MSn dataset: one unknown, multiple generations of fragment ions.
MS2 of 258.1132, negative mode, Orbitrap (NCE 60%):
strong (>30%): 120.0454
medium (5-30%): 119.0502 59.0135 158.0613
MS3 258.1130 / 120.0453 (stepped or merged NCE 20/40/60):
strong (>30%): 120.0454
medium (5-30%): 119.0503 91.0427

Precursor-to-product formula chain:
C15H16NO3-, minus C8H10O2 gives C7H6NO-
{"adduct": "[M-H]-", "formula": "C15H17NO3", "class": "Carboxylic acids and derivatives / Amino acids, peptides, and analogues", "smiles": "CC=CC=CC(CC(=O)O)Nc1ccc(C=O)cc1"}
